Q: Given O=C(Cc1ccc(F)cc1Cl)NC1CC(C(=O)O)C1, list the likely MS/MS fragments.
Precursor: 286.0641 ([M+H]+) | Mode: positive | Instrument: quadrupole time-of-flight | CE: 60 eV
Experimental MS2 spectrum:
# major [above 30% of base peak]
143.0065 [C7H5ClF+]
# moderate [5-30%]
83.0296 / 98.0603 [C5H8NO+] / 107.0301 [C7H4F+] / 108.0369 [C7H5F+]
# minor [below 5%]
116.9903
